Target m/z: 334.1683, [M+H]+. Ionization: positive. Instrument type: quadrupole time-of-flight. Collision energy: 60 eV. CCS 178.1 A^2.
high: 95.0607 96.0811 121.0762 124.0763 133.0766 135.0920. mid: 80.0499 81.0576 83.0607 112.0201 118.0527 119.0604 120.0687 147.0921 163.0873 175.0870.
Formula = C16H20FN5O2
Rdbe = 9
Smiles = Fc1c[nH]c(C(=O)NCC2CCC(=O)N(C)C2c2nccn2C)c1
